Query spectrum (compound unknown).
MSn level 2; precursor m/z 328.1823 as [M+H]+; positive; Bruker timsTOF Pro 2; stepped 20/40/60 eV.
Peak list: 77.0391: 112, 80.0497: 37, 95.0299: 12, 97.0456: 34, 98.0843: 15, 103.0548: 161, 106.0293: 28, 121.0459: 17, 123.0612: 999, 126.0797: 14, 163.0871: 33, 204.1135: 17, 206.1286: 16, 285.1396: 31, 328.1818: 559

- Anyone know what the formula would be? C19H22FN3O
- Candidate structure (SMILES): Cc1ccc(F)cc1CN1CCCN(C(=O)c2ccncc2)CC1
